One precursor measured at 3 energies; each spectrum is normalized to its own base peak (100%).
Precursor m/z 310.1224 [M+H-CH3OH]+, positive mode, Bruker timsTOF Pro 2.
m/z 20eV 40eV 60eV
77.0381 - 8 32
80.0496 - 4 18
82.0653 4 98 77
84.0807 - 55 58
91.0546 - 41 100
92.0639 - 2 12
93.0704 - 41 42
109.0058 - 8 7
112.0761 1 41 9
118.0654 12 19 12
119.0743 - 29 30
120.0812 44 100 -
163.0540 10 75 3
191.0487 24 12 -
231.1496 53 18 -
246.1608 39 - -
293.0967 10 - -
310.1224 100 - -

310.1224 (C14H20N3O3S+) rules the low-energy spectrum, and 91.0546 (C7H7+) rules the high-energy one.
- Composition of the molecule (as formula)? C15H23N3O4S
- Canonical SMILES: N(Cc1ccc(COC)cc1)C(=O)C1CCN(S(N)(=O)=O)CC1
- Proper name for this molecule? N-{[4-(methoxymethyl)phenyl]methyl}-1-sulfamoylpiperidine-4-carboxamide
